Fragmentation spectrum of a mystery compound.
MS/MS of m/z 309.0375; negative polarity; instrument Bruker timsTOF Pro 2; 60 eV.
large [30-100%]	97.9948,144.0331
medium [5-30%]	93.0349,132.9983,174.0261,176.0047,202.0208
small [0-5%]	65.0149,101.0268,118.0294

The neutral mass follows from [M-H]- as 309.0375 + 1.0073 = 310.0448 Da.
With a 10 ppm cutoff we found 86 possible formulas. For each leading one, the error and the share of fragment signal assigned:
C11H8F2N6OS -0.2 ppm, 100%
C13H14N2O3S2 +0.6 ppm, 100%
C9H10F3N4O3P +1.7 ppm, 100%
C8H6F4N6O3 +3.3 ppm, 100%
C14H7FN6S +3.5 ppm, 100%
The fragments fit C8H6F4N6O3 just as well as C13H14N2O3S2, but the true formula is C13H14N2O3S2 (+0.6 ppm, RDBE 8).
Given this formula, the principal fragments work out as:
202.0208 C10H6N2OS-, loss of C3H7O2S
97.9948 C3H2N2S-, loss of C10H11O3S
These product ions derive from CC(C)S(=O)(=O)c1ccc(C(=O)Nc2nccs2)cc1, molecular formula C13H14N2O3S2.
